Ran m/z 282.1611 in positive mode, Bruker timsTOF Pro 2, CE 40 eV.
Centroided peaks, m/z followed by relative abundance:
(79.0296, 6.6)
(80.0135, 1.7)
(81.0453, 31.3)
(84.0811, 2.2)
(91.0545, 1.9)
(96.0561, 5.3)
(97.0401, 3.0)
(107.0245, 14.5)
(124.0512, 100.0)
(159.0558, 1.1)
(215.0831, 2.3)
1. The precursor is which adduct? [M+H]+
2. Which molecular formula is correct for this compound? C17H19N3O
3. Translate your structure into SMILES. O=C(NC1(Cc2ccccc2)CCCC1)c1ccnnc1
